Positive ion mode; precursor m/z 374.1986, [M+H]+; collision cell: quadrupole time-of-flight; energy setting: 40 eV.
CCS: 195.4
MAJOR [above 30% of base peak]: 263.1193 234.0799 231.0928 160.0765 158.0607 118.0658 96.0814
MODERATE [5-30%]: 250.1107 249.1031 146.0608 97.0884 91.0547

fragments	158.0607 C10H8NO+; 118.0658 C8H8N+; 96.0814 C6H10N+
formula	C22H23N5O
rdbe	14
smiles	Cc1ccc(-n2cc(C(=O)N3CC4CCCN4Cc4ccccc43)nn2)cc1
